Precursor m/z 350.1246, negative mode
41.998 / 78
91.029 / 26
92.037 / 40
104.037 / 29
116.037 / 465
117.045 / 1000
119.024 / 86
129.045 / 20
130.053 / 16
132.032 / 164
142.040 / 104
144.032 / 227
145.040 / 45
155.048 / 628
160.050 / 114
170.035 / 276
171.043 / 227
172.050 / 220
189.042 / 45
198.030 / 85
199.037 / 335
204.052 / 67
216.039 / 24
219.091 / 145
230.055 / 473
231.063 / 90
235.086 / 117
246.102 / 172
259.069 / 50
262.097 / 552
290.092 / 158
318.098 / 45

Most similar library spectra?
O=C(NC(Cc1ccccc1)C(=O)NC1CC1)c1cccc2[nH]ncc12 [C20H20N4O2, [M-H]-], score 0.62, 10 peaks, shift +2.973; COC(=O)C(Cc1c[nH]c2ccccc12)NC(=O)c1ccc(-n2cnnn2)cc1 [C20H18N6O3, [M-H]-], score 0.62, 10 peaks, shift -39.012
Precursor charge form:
[M-H]-
Candidate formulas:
C15H21ClF3N3O (-1.8 ppm), C18H17N5O3 (-3.6 ppm), C16H24F3NS2 (+4.7 ppm); 34 CHNOPSFCl formulas within 5 ppm
Q: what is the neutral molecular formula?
C18H17N5O3
Which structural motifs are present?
ester; amide; methoxy; benzene ring
Proposed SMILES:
COC(=O)C(Cc1ccccc1)NC(=O)c1cccc(-n2cnnn2)c1
Which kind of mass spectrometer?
Orbitrap ID-X
Which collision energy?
NCE 30%
